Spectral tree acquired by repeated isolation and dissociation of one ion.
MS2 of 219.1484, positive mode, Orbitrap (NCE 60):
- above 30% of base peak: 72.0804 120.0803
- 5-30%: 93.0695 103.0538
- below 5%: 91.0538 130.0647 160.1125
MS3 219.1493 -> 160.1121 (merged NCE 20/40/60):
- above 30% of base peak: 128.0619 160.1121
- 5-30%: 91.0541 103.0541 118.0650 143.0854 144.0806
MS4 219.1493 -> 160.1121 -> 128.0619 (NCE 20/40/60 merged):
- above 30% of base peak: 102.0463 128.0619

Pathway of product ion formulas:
C13H19N2O+ -(C2H5NO)-> C11H14N+ -(CH6N)-> C10H8+
{"adduct": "[M+H]+", "formula": "C13H18N2O", "name": "(5R)-(+)-2,2,3-Trimethyl-5-benzyl-4-imidazolidinone", "smiles": "CN1C(=O)C(Cc2ccccc2)NC1(C)C"}
